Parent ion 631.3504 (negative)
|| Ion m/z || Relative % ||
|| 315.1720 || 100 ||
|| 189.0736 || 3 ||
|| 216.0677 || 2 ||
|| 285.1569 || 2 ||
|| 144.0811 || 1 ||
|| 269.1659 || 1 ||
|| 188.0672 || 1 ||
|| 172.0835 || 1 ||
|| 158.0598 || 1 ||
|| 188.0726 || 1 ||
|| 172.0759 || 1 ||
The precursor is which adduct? [2M-H]-
Identify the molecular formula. C18H24N2O3
Exercise: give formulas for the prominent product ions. 315.1720 C18H23N2O3-
How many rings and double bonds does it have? 8
Identity: 2-{1-[2-(4-methylpiperidin-1-yl)-2-oxoethyl]-2,3-dihydro-1H-indol-3-yl}acetic acid
Annotation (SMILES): CC1CCN(C(=O)CN2CC(CC(=O)O)c3ccccc32)CC1
Instrument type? Bruker timsTOF Pro 2
Collision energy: 40 eV
CCS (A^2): 247.9
